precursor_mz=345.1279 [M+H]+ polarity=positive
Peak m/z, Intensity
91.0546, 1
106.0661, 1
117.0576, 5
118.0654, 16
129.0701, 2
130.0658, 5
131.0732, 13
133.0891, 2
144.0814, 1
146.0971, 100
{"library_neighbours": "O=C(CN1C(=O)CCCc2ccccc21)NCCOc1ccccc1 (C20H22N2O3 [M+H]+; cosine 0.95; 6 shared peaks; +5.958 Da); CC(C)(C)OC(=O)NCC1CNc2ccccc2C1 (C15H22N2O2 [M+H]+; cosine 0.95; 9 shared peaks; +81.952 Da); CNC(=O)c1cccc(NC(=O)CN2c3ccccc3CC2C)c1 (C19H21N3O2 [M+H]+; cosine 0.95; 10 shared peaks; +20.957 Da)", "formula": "C18H20N2O3S", "rdbe": "10", "groups": "amide; sulfone; aniline nitrogen; benzene ring", "smiles": "CC1Cc2ccccc2N1CC(=O)Nc1cccc(S(C)(=O)=O)c1", "name": "N-(3-methanesulfonylphenyl)-2-(2-methyl-2,3-dihydro-1H-indol-1-yl)acetamide", "instrument": "Bruker timsTOF Pro 2", "collision_energy": "40 eV", "ccs": "182.9"}
